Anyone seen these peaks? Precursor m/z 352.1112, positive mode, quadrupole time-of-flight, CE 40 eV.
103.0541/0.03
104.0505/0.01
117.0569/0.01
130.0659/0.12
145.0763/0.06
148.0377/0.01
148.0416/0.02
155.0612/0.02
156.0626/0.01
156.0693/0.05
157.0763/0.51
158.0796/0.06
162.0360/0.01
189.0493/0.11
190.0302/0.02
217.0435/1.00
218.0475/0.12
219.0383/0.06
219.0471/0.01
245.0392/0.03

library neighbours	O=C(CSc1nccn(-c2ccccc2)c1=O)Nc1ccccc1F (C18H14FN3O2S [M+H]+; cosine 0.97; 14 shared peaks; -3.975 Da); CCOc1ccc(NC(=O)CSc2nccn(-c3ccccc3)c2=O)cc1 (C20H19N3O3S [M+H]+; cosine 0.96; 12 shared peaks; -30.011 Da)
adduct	[M+H]+
formula	C19H17N3O2S
fragments	217.0435 C11H9N2OS+; 189.0493 C10H9N2S+; 145.0763 C9H9N2+; 130.0659 C9H8N+
rdbe	13
smiles	Cc1cccc(NC(=O)CSc2nccn(-c3ccccc3)c2=O)c1
